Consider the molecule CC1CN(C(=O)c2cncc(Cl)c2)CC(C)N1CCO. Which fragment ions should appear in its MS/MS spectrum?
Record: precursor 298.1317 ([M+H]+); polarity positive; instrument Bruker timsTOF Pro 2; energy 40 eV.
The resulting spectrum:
241.0751 12 C11H14ClN2O2+
237.0798 13 C12H14ClN2O+
197.0488 9 C9H10ClN2O+
139.9907 100 C6H3ClNO+
111.9956 48 C5H3ClN+
102.0921 3 C5H12NO+
84.0814 2 C5H10N+
Ion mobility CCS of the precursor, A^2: 173.3
